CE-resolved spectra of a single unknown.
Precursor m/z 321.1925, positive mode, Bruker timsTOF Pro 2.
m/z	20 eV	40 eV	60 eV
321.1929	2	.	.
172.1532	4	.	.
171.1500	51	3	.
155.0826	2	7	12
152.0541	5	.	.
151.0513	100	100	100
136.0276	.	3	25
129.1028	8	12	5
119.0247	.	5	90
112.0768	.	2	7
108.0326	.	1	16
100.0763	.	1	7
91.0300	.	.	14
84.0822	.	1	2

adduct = [M+H]+
fragments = 171.1500 C9H19N2O+, 155.0826 C7H11N2O2+, 151.0513 C7H7N2O2+, 136.0276 C6H4N2O2+, 129.1028 C6H13N2O+, 119.0247 C6H3N2O+, 108.0326 C5H4N2O+, 91.0300 C5H3N2+
formula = C16H24N4O3
smiles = COc1cc(NC(=O)N2CC(N3CCOCC3)CC2C)ccn1
